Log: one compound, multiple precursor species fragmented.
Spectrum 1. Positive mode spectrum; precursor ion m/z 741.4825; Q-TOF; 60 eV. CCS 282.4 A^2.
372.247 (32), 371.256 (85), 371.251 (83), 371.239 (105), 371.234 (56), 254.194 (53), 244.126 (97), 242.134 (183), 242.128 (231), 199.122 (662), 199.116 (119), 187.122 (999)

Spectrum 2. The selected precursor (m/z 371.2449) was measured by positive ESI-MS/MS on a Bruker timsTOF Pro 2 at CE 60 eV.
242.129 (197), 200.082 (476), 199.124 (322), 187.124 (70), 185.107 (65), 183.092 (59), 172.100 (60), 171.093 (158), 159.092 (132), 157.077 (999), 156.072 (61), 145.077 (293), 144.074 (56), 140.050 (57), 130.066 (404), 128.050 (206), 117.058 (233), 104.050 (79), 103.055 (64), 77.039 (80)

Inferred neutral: 370.2376 from 741.4825 as [2M+H]+, 370.2376 from 371.2449 as [M+H]+
Formula: C21H30N4O2
Fragments: from the [M+H]+ precursor, 200.082 C11H10N3O+; 199.124 C13H15N2+; 157.077 C10H9N2+; 145.077 C9H9N2+; 128.050 C9H6N+
Smiles: CC(C)c1nn(-c2ccccc2)cc1CNC(=O)NCC1CCOC1(C)C
